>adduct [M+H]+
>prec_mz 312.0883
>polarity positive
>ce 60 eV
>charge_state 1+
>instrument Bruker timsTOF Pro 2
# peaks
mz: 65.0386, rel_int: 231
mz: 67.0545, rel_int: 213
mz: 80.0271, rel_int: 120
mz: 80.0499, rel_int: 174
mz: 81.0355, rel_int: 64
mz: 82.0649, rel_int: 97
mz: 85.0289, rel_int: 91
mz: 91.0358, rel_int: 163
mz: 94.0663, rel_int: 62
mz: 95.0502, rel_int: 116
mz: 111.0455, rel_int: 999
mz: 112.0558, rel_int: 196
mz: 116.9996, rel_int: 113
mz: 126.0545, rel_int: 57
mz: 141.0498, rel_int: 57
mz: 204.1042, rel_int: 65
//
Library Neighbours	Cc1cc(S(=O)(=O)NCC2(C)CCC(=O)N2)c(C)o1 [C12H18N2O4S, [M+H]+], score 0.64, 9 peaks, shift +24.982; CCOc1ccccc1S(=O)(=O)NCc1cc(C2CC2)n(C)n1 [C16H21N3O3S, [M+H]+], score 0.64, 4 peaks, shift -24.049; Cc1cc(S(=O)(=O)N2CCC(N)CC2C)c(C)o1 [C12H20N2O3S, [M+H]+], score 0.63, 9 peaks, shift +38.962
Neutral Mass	311.0803
Candidate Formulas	C14H14FNO6 (+1.6 ppm), C12H16F3NO3S (+2.3 ppm), C8H16F3NO8 (-5.7 ppm); 51 CHNOPSFCl formulas within 10 ppm
Formula	C12H16F3NO3S
Rdbe	4
Smiles	Cc1cc(S(=O)(=O)N2CC(C)(CC(F)(F)F)C2)c(C)o1
Name	1-[(2,5-dimethylfuran-3-yl)sulfonyl]-3-methyl-3-(2,2,2-trifluoroethyl)azetidine
